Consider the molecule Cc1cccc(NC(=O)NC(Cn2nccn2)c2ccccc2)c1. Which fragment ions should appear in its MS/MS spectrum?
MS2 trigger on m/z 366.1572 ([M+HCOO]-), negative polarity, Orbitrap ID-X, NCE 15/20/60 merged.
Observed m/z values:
41.998 ... 2
44.998 ... 100
68.025 ... 62
106.065 ... 80
118.065 ... 13
251.117 ... 57
320.150 ... 12
